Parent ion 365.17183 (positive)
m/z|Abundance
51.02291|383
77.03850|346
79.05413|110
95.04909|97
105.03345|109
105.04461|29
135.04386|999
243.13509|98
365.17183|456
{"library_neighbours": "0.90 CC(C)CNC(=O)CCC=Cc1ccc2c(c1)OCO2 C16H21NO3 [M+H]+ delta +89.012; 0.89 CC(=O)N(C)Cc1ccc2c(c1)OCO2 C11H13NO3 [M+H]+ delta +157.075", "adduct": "[M+H]+", "candidate_formulas": "C19H20N6O2 (-0.6 ppm), C19H28N2OS2 (+0.7 ppm), C10H22FN10O2P (-0.9 ppm); 38 CHNOPSFCl formulas within 5 ppm", "formula": "C19H20N6O2", "groups": "benzene ring; piperidine; pyrimidine", "smiles": "c1cnc2c(N3CCCCC3)nc(NCc3ccc4c(c3)OCO4)nc2n1", "instrument": "Orbitrap ID-X, MSn scans merged into one pseudo-MS2", "collision_energy": "merged NCE 20/40/45/60"}
